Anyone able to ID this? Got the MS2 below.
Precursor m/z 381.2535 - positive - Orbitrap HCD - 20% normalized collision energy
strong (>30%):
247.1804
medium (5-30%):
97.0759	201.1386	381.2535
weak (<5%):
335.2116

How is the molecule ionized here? [M+H]+. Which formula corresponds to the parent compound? C24H32N2O2. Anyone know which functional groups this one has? ketone; tertiary amine; benzene ring; piperazine. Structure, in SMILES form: CCOC(CN1CCN(CC(C)C(=O)c2ccccc2)CC1)c1ccccc1. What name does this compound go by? Eprazinone.
